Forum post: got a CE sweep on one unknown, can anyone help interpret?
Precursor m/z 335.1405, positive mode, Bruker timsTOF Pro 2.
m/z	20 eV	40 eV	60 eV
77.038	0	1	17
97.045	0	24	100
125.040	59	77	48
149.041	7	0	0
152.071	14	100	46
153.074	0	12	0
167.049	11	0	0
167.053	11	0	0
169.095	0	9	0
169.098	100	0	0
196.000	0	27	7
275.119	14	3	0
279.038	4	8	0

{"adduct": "[M+H]+", "fragments": "275.119 C15H16FN2O2+, 167.053 C9H8FO2+, 152.071 C8H10NO2+, 97.045 C6H6F+, 77.038 C6H5+", "formula": "C17H19FN2O4", "smiles": "CC(C)(C)c1cc(C(=O)NC(CC(=O)O)c2ccc(F)cc2)no1"}
